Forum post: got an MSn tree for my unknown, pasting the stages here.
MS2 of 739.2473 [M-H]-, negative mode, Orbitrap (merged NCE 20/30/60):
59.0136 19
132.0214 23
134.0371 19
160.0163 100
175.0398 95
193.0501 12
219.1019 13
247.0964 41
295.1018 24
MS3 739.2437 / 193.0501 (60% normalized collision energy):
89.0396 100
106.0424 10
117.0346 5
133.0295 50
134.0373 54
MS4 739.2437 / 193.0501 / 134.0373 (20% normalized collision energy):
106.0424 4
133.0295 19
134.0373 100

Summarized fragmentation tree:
C34H43O18-, minus C24H34O14 gives C10H9O4-, minus C2H3O2 gives C8H6O2-
formula	C34H44O18
class	Organooxygen compounds / Carbohydrates and carbohydrate conjugates
smiles	OC1C(OC(C(=O)OCc2ccc(OC3OC(CO)C(O)C(O)C3O)cc2)C(C)(C)OC(=O)C=Cc2ccc(O)c(OC)c2)OC(CO)C(O)C1O
